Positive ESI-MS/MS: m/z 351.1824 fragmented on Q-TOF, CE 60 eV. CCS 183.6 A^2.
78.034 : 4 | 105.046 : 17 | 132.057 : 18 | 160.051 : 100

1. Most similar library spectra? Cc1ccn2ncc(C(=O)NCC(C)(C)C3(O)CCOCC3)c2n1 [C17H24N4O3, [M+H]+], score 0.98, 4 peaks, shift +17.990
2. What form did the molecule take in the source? [M+H]+
3. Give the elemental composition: C20H22N4O2
4. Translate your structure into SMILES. Cc1ccn2ncc(C(=O)N3CCC(c4ccccc4)C(CO)C3)c2n1
5. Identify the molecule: rac-[(3R,4R)-1-{5-methylpyrazolo[1,5-a]pyrimidine-3-carbonyl}-4-phenylpiperidin-3-yl]methanol
